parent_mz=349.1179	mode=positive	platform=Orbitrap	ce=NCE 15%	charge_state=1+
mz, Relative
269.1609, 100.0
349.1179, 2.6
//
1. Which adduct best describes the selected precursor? [M+H]+
2. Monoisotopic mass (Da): 348.1104
3. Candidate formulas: C13H26Cl2O6 (-0.1 ppm), C12H20N4O6S (+0.8 ppm), C17H17FN2O5 (-4.4 ppm), C19H19F2O2P (+4.5 ppm); 49 CHNOPSFCl formulas within 5 ppm
4. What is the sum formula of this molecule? C12H20N4O6S
5. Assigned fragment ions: 269.1609 C12H21N4O3+
6. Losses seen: O3S (sulfur trioxide) to 269.1609
7. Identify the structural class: Organic acids and derivatives / Carboxylic acids and derivatives
8. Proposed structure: O=C(NC1CCNCC1)C1CCC2CN1C(=O)N2OS(=O)(=O)O
9. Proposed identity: Relebactam
